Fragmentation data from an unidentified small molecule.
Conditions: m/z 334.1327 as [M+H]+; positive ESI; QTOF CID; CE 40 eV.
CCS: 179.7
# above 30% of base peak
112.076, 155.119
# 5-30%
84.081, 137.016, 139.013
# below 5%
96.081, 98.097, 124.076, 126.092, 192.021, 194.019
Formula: C17H20ClN3O2
Smiles: CNC(=O)C1CCCN(Cc2ncc(-c3ccccc3Cl)o2)C1
